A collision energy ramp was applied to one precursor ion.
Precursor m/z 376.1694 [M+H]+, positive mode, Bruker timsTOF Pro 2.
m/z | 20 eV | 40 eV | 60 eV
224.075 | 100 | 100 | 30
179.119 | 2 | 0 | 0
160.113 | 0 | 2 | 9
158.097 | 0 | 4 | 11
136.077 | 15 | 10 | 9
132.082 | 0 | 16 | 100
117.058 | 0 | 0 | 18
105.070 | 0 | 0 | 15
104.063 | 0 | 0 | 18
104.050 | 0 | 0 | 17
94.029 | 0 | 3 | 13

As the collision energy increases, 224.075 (C11H14NO2S+) gives way to 132.082 (C9H10N+) as the dominant ion.
Formula	C19H25N3O3S
Smiles	c1cc(C(=O)NC(C)c2ccc(N3CCCS3(=O)=O)cc2)n(C(C)C)c1
Name	N-{1-[4-(1,1-dioxo-1lambda6,2-thiazolidin-2-yl)phenyl]ethyl}-1-(propan-2-yl)-1H-pyrrole-2-carboxamide
